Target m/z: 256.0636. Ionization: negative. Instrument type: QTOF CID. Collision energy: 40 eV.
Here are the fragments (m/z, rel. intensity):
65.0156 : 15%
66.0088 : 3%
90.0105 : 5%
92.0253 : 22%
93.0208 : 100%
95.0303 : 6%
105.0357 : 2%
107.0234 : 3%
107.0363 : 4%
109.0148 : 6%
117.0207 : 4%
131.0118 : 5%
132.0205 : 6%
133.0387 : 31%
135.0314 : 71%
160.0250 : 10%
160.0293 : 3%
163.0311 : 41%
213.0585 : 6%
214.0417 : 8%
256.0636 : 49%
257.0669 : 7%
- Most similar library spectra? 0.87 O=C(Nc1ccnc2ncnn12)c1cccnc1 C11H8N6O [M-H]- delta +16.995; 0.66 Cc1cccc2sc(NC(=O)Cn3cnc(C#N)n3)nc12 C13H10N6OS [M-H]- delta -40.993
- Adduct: [M-H]-
- Formulas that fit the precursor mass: C12H8FN5O (-1.6 ppm), C9H14F3NO2S (+4.4 ppm), C7H11N7O2S (+5.4 ppm); 21 CHNOPSFCl formulas within 10 ppm
- Molecular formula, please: C12H8FN5O
- What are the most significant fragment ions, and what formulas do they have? 160.0250 C6H2N5O-; 117.0207 C5HN4-; 95.0303 C6H4F-
- Can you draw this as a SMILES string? O=C(Nc1ccnc2ncnn12)c1ccc(F)cc1
